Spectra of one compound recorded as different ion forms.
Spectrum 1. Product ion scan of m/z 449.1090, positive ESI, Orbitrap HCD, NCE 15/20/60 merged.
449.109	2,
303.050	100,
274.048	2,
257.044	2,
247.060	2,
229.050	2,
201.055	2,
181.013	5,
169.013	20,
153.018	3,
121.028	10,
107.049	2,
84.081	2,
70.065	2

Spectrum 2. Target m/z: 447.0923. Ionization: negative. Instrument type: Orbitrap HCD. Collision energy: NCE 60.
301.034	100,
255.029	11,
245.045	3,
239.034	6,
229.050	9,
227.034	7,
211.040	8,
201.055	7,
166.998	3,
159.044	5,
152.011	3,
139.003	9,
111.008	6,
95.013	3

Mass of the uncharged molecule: 448.1017 from 449.1090 as [M+H]+; 448.0996 from 447.0923 as [M-H]-.
- Write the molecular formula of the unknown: C21H20O11
- Which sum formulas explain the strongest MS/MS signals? from the [M+H]+ precursor, 303.050 C15H11O7+, 181.013 C8H5O5+
- Natural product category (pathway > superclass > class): Shikimates and Phenylpropanoids > Flavonoids
- Molecular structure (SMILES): CC1OC(Oc2cc(O)c3c(=O)c(O)c(-c4ccc(O)cc4)oc3c2O)C(O)C(O)C1O
- Proposed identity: Rhodionin
- Identify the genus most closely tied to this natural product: Rhodiola
